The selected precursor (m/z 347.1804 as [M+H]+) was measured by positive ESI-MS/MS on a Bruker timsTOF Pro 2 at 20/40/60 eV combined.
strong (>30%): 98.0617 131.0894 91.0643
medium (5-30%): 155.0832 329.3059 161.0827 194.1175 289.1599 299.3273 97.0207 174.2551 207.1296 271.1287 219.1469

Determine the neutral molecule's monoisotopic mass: 346.1715. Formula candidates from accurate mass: C27H22 (+2.8 ppm), C19H26N2O2S (+4.7 ppm), C15H30Cl2F2N2 (-6.6 ppm), C10H28Cl2N8O (-9.2 ppm); 54 CHNOPSFCl formulas within 10 ppm. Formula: C19H26N2O2S. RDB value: 8. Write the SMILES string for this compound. O=C(CSC1CCCc2ccccc21)NCCCN1CCCC1=O.
